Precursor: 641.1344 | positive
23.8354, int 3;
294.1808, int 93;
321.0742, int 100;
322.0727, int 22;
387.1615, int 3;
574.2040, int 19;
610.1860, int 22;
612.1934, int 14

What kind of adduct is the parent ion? [2M+H]+. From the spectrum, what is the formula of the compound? C12H14F2N2O4S. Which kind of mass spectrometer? Bruker timsTOF Pro 2. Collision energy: 20 eV. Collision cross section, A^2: 227.7.
